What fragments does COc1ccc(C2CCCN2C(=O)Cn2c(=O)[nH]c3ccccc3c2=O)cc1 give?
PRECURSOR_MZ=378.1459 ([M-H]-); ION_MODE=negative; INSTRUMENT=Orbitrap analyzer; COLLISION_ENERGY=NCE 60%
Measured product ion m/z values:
41.9983 5 "CNO-" | 157.0407 100 "C9H5N2O-" | 160.0768 3 "C10H10NO-" | 161.0357 19 "C8H5N2O2-" | 174.0434 5 "C9H6N2O2-" | 206.0334 5
